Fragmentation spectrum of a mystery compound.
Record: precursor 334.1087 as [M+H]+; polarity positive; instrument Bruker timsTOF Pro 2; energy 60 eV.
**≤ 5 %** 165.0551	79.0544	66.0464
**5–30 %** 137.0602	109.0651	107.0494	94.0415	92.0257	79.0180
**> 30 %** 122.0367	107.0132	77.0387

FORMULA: C17H16FNO5
SMILES: COc1cc(OC)cc(C(=O)NC(C(=O)O)c2ccccc2F)c1
